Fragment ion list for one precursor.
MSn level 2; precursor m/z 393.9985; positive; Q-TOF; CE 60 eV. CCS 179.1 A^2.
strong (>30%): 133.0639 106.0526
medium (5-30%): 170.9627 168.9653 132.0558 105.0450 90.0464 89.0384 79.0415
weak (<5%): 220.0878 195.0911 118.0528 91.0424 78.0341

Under [M+H]+, neutral M equals 393.9985 - 1.0073 = 392.9912 Da.
Elemental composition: C14H12BrN5O2S, +4.4 ppm, RDBE 11.
The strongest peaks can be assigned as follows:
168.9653 C7H6Br+, loss of C7H7N5O2S
90.0464 C7H6+, loss of C7H7BrN5O2S
89.0384 C7H5+, loss of C7H8BrN5O2S
Rough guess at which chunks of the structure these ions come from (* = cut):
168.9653 *c1ccc(Br)c(C)c1
90.0464 *c1ccc(*)c(C)c1
89.0384 *c1ccc(*)c(C)c1
Candidate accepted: Cc1cc(S(=O)(=O)Nc2ccccc2-n2cnnn2)ccc1Br, C14H12BrN5O2S.
